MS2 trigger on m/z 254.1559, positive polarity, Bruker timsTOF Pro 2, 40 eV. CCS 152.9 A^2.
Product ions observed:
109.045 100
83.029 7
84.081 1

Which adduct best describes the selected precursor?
[M+H]+
Formula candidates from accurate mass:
C7H20FN7S (+0.5 ppm), C14H20FNO2 (+3.2 ppm), C14H23NOS (-5.6 ppm), C9H21ClFN5 (+6.6 ppm), C17H19NO (+7.7 ppm); 7 CHNOPSFCl formulas within 10 ppm
Neutral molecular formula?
C14H20FNO2
Any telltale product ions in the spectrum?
109.045 = fluorobenzyl
Substructures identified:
carboxylic acid; tertiary amine; benzene ring; aryl fluoride
Compound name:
3-{[(2-fluorophenyl)methyl](2-methylpropyl)amino}propanoic acid
Give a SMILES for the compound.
CC(C)CN(CCC(=O)O)Cc1ccccc1F
